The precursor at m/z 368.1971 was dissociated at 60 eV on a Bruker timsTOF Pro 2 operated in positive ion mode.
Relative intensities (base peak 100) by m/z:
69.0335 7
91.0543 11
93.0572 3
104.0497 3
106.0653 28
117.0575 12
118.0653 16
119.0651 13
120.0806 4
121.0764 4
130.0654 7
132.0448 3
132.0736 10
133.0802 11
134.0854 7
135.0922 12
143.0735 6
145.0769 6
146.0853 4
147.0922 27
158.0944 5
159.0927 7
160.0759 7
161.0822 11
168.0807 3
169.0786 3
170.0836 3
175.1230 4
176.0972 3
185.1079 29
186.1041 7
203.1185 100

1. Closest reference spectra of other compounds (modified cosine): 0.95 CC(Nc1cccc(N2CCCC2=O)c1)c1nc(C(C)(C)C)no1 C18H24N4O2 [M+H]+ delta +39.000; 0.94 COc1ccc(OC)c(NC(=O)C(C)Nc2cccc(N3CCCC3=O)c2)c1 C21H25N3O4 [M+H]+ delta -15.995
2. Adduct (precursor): [M+H]+
3. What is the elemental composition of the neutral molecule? C21H25N3O3
4. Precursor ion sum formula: C21H26N3O3+
5. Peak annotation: 203.1185 C12H15N2O+; 185.1079 C12H13N2+; 106.0653 C7H8N+
6. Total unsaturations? 11
7. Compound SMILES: c1(OCC)ccccc1NC(=O)C(C)Nc1cccc(N2CCCC2=O)c1
